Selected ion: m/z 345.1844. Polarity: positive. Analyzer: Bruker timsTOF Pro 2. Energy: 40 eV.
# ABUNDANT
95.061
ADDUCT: [M+H]+
FORMULA: C17H21FN6O
PRECURSOR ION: C17H22FN6O+
FRAGMENTS: 95.061 C5H7N2+
RDBE: 10
SMILES: CN(CC1CC(F)CN1Cc1cnn(C)c1)C(=O)c1cc(C#N)c[nH]1
